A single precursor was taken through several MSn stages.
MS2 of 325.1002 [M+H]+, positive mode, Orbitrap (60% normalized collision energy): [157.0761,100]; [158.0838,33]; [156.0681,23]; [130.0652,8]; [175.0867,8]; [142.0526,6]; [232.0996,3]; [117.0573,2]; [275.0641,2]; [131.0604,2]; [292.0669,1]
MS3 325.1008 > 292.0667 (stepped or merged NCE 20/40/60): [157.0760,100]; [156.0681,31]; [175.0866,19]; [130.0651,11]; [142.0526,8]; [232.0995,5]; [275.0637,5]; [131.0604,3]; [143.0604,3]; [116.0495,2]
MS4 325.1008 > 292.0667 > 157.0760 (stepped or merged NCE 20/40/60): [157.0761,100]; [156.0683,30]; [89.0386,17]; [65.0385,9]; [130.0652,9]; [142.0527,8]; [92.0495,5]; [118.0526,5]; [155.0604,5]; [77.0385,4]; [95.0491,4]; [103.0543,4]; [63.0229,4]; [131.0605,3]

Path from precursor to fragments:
C18H17N2O2S+ -(CH5O)-> C17H12N2OS+ -(C7H3OS)-> C10H9N2+
Q: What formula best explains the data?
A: C18H16N2O2S
Q: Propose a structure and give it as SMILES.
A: COC(=O)c1ccccc1SCc1nc2ccccc2nc1C
